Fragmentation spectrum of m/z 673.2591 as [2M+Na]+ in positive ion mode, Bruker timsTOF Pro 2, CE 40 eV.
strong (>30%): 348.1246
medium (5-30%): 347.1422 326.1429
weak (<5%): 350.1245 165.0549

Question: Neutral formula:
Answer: C16H23NO4S
Question: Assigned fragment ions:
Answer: 348.1246 C16H23NNaO4S+
Question: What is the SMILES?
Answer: c1(S(C)(=O)=O)ccc(OCC(=O)N(C)C2CCCCC2)cc1
